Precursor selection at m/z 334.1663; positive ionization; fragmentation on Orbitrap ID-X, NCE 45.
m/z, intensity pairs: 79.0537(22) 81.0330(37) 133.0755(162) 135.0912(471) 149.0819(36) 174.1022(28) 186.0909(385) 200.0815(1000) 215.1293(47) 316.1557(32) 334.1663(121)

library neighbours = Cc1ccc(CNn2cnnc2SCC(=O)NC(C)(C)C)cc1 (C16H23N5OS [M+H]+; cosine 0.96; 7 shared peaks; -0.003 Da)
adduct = [M+H]+
formula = C19H19N5O
precursor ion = C19H20N5O+
groups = amide, benzene ring, pyrazole, pyrimidine
smiles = Cc1cc(NC(=O)c2ncnc3c2CCCC3)n(-c2ccccc2)n1
